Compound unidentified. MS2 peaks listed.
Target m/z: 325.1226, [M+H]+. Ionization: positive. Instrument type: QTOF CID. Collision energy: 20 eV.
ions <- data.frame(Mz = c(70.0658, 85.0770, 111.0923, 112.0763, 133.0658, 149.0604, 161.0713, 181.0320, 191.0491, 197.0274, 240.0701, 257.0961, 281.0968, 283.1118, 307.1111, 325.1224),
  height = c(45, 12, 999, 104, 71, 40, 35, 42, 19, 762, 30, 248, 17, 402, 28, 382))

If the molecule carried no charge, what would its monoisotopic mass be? 324.1144
Precursor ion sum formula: C15H21N2O4S+
Major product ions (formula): 283.1118 C13H19N2O3S+; 257.0961 C11H17N2O3S+; 197.0274 C9H9O3S+; 181.0320 C9H9O2S+; 133.0658 C9H9O+; 112.0763 C6H10NO+; 111.0923 C6H11N2+; 70.0658 C4H8N+
Formula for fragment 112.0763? C6H10NO+
Loss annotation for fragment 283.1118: C2H2O
From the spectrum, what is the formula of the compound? C15H20N2O4S
Ring/double-bond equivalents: 7
Which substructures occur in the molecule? lactam; sulfonamide; benzene ring
Predicted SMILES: CC1CC(=O)NCCN1S(=O)(=O)c1ccc2c(c1)CCCO2
